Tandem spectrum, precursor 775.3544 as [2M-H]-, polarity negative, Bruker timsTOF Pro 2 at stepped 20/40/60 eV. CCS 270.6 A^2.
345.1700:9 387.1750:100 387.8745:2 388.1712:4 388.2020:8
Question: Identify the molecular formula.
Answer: C21H28N2O3S
Question: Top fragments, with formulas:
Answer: 387.1750 C21H27N2O3S-
